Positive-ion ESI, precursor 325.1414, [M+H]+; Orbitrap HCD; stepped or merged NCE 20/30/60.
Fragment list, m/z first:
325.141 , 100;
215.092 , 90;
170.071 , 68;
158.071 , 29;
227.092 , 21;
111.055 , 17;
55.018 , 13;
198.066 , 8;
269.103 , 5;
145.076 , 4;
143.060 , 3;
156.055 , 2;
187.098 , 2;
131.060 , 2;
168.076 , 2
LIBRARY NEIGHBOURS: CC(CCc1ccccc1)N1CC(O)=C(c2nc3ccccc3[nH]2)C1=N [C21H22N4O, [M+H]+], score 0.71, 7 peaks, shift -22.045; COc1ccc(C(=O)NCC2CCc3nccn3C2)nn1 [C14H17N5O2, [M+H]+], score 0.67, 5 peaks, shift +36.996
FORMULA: C16H16N6O2
RDBE: 12
GROUPS: benzene ring, imidazole
SMILES: Cc1noc(CCN2CC(O)=C(c3nc4ccccc4[nH]3)C2=N)n1
